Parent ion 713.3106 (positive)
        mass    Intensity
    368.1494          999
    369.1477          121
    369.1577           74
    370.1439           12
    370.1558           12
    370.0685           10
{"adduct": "[2M+Na]+", "neutral_mass": "345.1601", "formula": "C17H20FN5O2", "fragments": "368.1494 C17H20FN5NaO2+", "instrument": "Bruker timsTOF Pro 2", "collision_energy": "40 eV", "ccs": "266.1"}
